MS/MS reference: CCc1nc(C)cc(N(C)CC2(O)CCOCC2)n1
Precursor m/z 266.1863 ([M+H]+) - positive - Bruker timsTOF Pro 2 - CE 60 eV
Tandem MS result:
strong, > 30 % | 121.077; 150.103
medium, 5–30 % | 80.050; 94.066; 95.061; 97.077; 122.084; 152.119
weak, ≤ 5 % | 82.053; 107.061; 108.068; 123.091; 137.097
